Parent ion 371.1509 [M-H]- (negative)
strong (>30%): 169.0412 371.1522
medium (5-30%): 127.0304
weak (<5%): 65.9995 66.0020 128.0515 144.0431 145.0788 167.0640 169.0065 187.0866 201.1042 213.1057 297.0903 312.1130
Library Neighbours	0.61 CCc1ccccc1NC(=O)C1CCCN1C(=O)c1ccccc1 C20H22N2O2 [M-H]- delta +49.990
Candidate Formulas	C22H20N4O2 (-1.2 ppm), C14H27ClF2N4OS (+5.3 ppm), C12H27ClFN6O2P (-6.4 ppm), C10H17F5N10 (+6.4 ppm), C10H26ClN8O3P (+7.5 ppm); 83 CHNOPSFCl formulas within 10 ppm
Formula	C22H20N4O2
Precursor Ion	C22H19N4O2-
Groups	amide, aniline nitrogen, nitrile, benzene ring
Smiles	CC(=O)N1CCCN(Cc2ncc(-c3ccc(C#N)cc3)o2)c2ccccc21
Instrument	Bruker timsTOF Pro 2
Collision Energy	20/40/60 eV combined
Ccs	195.2
